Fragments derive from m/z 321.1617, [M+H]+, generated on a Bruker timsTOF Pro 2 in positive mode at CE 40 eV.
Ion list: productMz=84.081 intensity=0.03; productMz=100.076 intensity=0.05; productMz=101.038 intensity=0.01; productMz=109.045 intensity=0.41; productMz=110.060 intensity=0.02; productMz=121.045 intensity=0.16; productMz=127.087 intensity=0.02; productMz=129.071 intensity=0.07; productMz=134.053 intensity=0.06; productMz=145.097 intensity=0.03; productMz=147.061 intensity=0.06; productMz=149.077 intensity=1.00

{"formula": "C17H21FN2O3", "groups": "amide, alcohol, benzene ring, piperidine, aryl fluoride", "smiles": "C1CCC1(C(=O)N1CCCC(O)(C(N)=O)C1)c1cccc(F)c1", "name": "1-[1-(3-fluorophenyl)cyclobutanecarbonyl]-3-hydroxypiperidine-3-carboxamide"}
